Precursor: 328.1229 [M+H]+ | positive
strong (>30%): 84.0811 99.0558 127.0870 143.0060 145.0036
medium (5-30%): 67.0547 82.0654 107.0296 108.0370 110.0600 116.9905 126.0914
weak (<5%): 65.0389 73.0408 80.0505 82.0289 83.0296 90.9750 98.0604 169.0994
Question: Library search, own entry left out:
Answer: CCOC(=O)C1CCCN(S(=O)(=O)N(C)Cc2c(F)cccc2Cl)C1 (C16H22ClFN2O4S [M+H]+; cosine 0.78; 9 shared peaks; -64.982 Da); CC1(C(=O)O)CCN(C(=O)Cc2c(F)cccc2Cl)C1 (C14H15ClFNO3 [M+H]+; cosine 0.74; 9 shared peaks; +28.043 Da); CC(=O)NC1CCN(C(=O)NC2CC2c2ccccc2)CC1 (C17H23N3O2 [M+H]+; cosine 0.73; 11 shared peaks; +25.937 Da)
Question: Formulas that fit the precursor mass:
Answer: C16H17N5OS (+0.7 ppm), C15H19ClFN3O2 (+2.0 ppm), C10H20Cl2FN7 (+4.6 ppm), C17H18N3O2P (+6.0 ppm); 48 CHNOPSFCl formulas within 10 ppm
Question: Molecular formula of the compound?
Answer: C15H19ClFN3O2
Question: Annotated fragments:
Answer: 143.0060 C7H5ClF+, 127.0870 C6H11N2O+, 107.0296 C7H4F+, 99.0558 C4H7N2O+, 84.0811 C5H10N+
Question: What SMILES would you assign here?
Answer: CC(=O)NC1CCN(C(=O)NCc2ccc(F)c(Cl)c2)CC1
Question: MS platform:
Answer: Bruker timsTOF Pro 2
Question: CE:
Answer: 60 eV
Question: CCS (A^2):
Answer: 174.3
